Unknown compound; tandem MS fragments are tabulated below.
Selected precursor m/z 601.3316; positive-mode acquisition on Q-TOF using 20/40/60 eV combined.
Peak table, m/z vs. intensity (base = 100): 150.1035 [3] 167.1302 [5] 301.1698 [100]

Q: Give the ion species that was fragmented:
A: [2M+H]+
Q: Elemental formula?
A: C13H24N4O2S
Q: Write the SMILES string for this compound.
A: CC(C)(C)CS(=O)(=O)NCc1nnc2n1CCCCC2
